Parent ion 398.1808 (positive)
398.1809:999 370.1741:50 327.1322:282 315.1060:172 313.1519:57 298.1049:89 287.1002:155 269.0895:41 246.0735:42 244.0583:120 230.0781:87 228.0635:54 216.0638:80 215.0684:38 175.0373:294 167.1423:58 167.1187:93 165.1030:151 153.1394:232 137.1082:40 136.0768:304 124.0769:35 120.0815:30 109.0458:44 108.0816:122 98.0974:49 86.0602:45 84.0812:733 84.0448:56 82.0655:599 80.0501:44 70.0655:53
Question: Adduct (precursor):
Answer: [M+H]+
Question: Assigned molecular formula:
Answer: C18H22F3N5O2
Question: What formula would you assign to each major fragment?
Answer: 175.0373 C8H6F3O+, 84.0812 C5H10N+, 82.0655 C5H8N+
Question: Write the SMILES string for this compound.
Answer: Cc1c(C(=O)N(C)Cc2cccc(OC(F)(F)F)c2)nnn1C1CCNCC1
Question: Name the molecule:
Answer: N,5-dimethyl-1-(piperidin-4-yl)-N-{[3-(trifluoromethoxy)phenyl]methyl}-1H-1,2,3-triazole-4-carboxamide
Question: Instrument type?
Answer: Bruker timsTOF Pro 2
Question: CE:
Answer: 20/40/60 eV combined
Question: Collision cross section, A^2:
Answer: 188.3
